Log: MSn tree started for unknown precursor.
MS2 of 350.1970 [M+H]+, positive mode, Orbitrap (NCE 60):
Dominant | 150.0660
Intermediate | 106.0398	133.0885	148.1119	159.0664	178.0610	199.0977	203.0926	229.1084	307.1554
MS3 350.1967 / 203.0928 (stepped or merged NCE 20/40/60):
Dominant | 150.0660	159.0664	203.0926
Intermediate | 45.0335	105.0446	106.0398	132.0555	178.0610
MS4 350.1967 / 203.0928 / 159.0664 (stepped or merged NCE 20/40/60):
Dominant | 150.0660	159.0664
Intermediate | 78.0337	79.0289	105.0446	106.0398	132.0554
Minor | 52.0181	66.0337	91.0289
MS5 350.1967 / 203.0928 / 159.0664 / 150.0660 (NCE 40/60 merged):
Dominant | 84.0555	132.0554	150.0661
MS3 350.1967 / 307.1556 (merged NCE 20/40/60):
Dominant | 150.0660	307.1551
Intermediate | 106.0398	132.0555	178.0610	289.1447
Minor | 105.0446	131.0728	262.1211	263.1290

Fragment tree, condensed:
C20H24N5O+, minus C10H13N gives C10H11N4O+, minus C2H4O gives C8H7N4+
C20H24N5O+, minus C2H5N gives C18H19N4O+
1. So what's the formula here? C20H23N5O
2. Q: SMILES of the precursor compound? Cc1ccc(C)c(N2CCN(C(=O)c3cc(C)n4nccc4n3)CC2)c1
3. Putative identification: 1-(2,5-DIMETHYLPHENYL)-4-{7-METHYLPYRAZOLO[1,5-A]PYRIMIDINE-5-CARBONYL}PIPERAZINE
